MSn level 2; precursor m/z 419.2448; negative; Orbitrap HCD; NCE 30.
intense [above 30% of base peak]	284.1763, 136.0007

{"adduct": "[M-H]-", "neutral_mass": "420.2525", "formula": "C25H32N4O2", "smiles": "Cc1[nH]c(C(=O)N2CCC(CC(=O)NCCc3c[nH]c4ccccc34)CC2)c(C)c1C"}
